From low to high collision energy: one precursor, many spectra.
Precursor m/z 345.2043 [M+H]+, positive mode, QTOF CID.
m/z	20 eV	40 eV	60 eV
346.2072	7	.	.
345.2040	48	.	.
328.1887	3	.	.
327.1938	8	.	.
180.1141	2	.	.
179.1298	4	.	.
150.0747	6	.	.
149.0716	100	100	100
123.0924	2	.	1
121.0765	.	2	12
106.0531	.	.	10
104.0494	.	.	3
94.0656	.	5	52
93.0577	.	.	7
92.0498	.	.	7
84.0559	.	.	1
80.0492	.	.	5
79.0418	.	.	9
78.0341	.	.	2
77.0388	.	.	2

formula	C17H24N6O2
smiles	CN(C)c1ccc(C(=O)NCC2CC(c3nncn3C)CC2O)cn1
